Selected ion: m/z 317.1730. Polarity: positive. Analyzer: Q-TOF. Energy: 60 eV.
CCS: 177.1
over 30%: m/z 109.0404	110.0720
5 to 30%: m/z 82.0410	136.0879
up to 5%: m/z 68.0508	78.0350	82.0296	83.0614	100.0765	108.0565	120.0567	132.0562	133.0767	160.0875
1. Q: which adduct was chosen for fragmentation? [M+H]+
2. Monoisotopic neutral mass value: 316.1648
3. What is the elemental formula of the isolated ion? C15H21N6O2+
4. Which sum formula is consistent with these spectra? C15H20N6O2
5. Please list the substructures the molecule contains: amide; methoxy; pyrrolidine; pyrazole
6. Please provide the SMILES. COC1CC(c2nc(C3CC3)n[nH]2)N(C(=O)c2cn[nH]c2C)C1
